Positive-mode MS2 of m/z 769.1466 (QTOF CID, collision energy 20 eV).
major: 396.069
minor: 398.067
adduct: [2M+Na]+
formula: C19H16FNO4S
